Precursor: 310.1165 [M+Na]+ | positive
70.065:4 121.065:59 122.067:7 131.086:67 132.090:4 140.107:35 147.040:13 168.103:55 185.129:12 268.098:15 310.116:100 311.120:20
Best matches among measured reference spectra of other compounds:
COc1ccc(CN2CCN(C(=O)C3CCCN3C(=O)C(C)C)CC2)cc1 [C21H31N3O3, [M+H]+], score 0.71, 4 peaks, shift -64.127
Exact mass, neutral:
287.1270
Formula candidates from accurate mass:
C15H17N3O3 (+1.0 ppm), C8H17N9OS (-1.4 ppm), C15H20ClF2N (+7.1 ppm), C10H23FNO5P (-8.7 ppm); 29 CHNOPSFCl formulas within 10 ppm
Formula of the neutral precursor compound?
C15H17N3O3
Structure, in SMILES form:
C=CCc1ccc(OCC(=O)Nc2cc[nH]n2)c(OC)c1
Which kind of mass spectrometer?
Bruker timsTOF Pro 2
Which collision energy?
20 eV
CCS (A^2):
179.4
